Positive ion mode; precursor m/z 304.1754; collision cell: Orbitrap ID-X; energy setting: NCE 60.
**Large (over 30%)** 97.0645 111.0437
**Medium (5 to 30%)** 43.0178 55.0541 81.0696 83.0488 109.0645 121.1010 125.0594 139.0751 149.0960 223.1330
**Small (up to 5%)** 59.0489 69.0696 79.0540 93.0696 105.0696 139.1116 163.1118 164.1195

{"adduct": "[M+NH4]+", "formula": "C14H22O6", "name": "methyl 2-ethyl-4-[(3R,4R,5S)-5-hydroxy-4,5-dimethyl-2-oxooxolan-3-yl]-2-methyl-3-oxobutanoate", "smiles": "CCC(C)(C(=O)CC1C(=O)OC(C)(O)C1C)C(=O)OC"}
